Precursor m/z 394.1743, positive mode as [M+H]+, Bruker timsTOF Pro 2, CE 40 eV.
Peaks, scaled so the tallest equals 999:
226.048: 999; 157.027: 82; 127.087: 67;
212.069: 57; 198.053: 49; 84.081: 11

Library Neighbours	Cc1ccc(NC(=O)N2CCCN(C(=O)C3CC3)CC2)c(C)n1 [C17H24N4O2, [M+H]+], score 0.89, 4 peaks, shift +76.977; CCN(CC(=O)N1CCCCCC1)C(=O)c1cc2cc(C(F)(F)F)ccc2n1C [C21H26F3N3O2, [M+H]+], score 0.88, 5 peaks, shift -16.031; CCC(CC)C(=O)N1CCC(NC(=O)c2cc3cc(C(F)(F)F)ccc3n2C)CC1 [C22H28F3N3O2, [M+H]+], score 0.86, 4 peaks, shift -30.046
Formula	C20H22F3N3O2
Groups	amide, benzene ring, indole, piperidine, trifluoromethyl
Smiles	Cn1c(C(=O)N2CCC(NC(=O)C3CC3)CC2)cc2cc(C(F)(F)F)ccc21
